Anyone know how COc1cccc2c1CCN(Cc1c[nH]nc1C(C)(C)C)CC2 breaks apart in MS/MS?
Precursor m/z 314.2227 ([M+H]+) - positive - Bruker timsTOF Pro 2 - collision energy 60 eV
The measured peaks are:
Intense (> 30 %)	122.084 [C7H10N2+]
Moderate (5–30 %)	83.061 [C4H7N2+], 91.055 [C7H7+], 95.061, 117.070 [C9H9+], 119.086 [C9H11+], 121.076 [C7H9N2+], 137.108 [C8H13N2+], 149.096 [C10H13O+], 161.096 [C11H13O+]
Faint (≤ 5 %)	81.045 [C4H5N2+], 121.065 [C8H9O+], 134.073 [C7H8N3+], 146.073, 178.123 [C11H16NO+]
CCS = 175.8
